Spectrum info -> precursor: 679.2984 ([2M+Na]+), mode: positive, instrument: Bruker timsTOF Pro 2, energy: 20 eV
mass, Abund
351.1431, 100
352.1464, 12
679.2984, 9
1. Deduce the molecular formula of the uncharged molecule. C17H20N4O3
2. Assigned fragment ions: 351.1431 C17H20N4NaO3+
3. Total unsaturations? 10
